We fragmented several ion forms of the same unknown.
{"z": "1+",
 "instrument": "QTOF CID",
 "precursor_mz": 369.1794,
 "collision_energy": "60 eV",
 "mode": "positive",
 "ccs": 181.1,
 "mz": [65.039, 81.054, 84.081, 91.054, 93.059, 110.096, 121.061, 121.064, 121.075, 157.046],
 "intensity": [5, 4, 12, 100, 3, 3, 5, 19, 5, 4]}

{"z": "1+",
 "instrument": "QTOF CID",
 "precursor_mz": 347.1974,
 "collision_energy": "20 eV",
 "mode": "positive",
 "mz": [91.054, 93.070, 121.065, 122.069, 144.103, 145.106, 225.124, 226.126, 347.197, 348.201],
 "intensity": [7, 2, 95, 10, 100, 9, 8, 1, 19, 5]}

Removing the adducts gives 346.1902 from 369.1794 as [M+Na]+; 346.1901 from 347.1974 as [M+H]+.
Deduce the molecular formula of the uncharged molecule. C19H26N2O4
Q: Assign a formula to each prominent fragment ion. from the [M+H]+ precursor, 225.124 C11H17N2O3+, 144.103 C7H14NO2+, 121.065 C8H9O+, 91.054 C7H7+
Structure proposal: C(OCC(O)CN1CCCC1c1cc(C)no1)c1ccccc1OC
Q: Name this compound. 1-[(2-methoxyphenyl)methoxy]-3-[2-(3-methyl-1,2-oxazol-5-yl)pyrrolidin-1-yl]propan-2-ol
